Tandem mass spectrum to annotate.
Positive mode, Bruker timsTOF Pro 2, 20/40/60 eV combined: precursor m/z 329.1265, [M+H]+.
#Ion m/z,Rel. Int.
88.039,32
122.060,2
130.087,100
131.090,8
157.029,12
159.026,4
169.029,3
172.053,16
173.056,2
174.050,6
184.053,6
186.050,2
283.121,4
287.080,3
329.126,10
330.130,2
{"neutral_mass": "328.1190", "fragments": "184.053 C9H11ClNO+; 172.053 C8H11ClNO+; 157.029 C10H5O2+; 130.087 C6H12NO2+; 88.039 C3H6NO2+", "formula": "C15H21ClN2O4", "rdbe": "6", "smiles": "COc1cc(Cl)c(C)cc1NC(=O)CN(CC(=O)O)C(C)C", "name": "2-({[(4-chloro-2-methoxy-5-methylphenyl)carbamoyl]methyl}(propan-2-yl)amino)acetic acid"}
